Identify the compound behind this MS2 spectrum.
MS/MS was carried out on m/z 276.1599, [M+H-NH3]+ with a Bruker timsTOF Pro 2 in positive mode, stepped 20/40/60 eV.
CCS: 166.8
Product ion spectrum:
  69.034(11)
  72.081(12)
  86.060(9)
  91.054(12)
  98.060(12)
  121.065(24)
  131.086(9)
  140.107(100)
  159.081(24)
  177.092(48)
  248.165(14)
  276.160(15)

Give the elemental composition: C16H24N2O3. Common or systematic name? N-(2-carbamoyl-2,2-dimethylethyl)-4-(4-methylphenoxy)butanamide. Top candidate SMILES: Cc1ccc(OCCCC(=O)NCC(C)(C)C(N)=O)cc1.
